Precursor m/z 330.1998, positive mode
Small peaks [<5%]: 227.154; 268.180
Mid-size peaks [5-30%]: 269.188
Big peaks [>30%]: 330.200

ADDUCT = [M+H]+
FORMULA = C19H27N3S
PRECURSOR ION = C19H28N3S+
FRAGMENTS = 269.188 C17H23N3+; 268.180 C17H22N3+
SMILES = CCSC1=NC2(CCNCC2)N=C1c1ccc(C(C)(C)C)cc1
INSTRUMENT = Orbitrap ID-X
COLLISION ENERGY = 20% (normalized)
